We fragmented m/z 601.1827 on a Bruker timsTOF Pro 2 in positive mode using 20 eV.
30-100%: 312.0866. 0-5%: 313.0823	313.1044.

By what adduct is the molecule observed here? [2M+Na]+
Give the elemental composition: C13H12FN5O2
